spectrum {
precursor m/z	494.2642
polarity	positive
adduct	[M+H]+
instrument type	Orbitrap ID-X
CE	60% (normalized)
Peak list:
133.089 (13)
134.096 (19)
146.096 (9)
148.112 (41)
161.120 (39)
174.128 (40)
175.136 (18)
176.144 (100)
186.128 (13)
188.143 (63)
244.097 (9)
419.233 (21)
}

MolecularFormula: C28H35N3O5. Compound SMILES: CN1C(=O)C23CC4C1(CN2CCC3(C)O)CC1(C(=O)Nc2c1ccc1c2OC=CC(C)(C)O1)C4(C)C. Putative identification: Paraherquamide. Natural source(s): Penicillium simplicissimum, Penicillium paraherquei, among others.
